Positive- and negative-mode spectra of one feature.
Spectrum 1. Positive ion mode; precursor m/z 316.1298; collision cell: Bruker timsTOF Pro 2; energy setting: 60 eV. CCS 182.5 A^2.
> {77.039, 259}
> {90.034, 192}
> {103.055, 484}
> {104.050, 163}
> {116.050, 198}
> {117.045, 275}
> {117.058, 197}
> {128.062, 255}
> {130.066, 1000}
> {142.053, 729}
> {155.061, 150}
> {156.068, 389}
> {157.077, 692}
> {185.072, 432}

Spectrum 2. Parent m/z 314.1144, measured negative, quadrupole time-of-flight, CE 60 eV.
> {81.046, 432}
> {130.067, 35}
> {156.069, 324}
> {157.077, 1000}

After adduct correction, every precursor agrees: 315.1225 from 316.1298 as [M+H]+; 315.1217 from 314.1144 as [M-H]-.
FORMULA	C16H17N3O4
FRAGMENTS	from the [M+H]+ precursor, 185.072 C11H9N2O+, 157.077 C10H9N2+, 156.068 C10H8N2+, 142.053 C9H6N2+, 130.066 C9H8N+
SMILES	c1cc(C(=O)N2CCOCC2C(=O)O)ccc1-n1cc(C)cn1
NAME	4-[4-(4-methyl-1H-pyrazol-1-yl)benzoyl]morpholine-3-carboxylic acid
